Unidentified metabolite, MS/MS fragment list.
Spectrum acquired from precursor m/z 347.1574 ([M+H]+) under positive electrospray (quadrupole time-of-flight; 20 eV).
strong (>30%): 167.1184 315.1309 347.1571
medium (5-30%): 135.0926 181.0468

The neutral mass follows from [M+H]+ as 347.1574 - 1.0073 = 346.1501 Da.
formula_candidates=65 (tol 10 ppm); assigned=C19H20F2N2O2; error=+2.4 ppm; rdbe=10
Product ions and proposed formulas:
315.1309 C18H17F2N2O+, loss of methanol (CH4O)
181.0468 C10H7F2O+, loss of C9H14N2O
167.1184 C9H15N2O+, loss of C10H6F2O
The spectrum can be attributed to 2-(2,4-difluorophenyl)-N-(2-methoxyethyl)-N-[(pyridin-2-yl)methyl]cyclopropane-1-carboxamide, C19H20F2N2O2, Fc1cc(F)ccc1C1CC1C(=O)N(CCOC)Cc1ccccn1.
